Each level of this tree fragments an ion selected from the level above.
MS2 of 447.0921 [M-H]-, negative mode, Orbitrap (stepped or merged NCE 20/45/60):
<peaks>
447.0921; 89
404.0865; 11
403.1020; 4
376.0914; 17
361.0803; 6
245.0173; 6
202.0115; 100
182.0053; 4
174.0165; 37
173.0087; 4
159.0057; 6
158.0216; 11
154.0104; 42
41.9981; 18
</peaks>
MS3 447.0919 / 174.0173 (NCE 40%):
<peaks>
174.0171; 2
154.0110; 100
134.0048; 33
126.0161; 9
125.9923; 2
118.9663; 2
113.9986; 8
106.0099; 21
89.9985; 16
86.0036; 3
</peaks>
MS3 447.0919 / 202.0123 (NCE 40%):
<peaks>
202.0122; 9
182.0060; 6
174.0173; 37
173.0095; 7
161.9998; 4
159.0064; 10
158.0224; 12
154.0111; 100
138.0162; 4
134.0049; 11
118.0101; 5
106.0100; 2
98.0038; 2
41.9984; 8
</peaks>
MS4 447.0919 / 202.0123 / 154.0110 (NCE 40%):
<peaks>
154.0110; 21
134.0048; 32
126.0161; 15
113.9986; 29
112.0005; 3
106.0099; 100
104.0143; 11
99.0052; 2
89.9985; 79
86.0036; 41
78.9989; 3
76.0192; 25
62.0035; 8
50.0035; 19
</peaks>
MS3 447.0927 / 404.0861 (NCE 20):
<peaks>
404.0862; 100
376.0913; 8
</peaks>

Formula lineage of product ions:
C20H14F3N4O5-, minus C13H11N3O4 gives C7H3F3NO-
C20H14F3N4O5-, minus C12H11N3O3 gives C8H3F3NO2-, minus CHFO gives C7H2F2NO-
C20H14F3N4O5-, minus CHNO gives C19H13F3N3O4-
Q: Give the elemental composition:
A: C20H15F3N4O5
Q: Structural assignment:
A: C1(=O)NC(=O)NC1(C)c1ccc(CNC(=O)c2cc3c(C(F)(F)F)cc(=O)[nH]c3o2)cc1
